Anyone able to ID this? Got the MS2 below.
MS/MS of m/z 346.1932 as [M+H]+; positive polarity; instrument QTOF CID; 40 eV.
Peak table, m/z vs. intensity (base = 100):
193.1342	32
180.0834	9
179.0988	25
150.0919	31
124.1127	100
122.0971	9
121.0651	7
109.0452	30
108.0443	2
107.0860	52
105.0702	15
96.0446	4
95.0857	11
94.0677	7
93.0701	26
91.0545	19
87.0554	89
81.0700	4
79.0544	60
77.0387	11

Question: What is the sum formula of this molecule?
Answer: C19H24FN3O2
Question: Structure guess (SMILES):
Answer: O=C(Cc1cccc(F)c1)NCCNC(=O)N1CC2CC=CCC2C1
